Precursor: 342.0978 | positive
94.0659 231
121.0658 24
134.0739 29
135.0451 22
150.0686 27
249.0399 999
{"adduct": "[M+H]+", "formula": "C16H17F2NO3S", "groups": "sulfone, methoxy, aniline nitrogen, benzene ring", "smiles": "FC(F)S(=O)(=O)c1ccc(C(C)Nc2ccccc2)cc1OC", "name": "N-[1-(4-difluoromethanesulfonyl-3-methoxyphenyl)ethyl]aniline", "instrument": "Bruker timsTOF Pro 2", "collision_energy": "20 eV", "ccs": "179.8"}
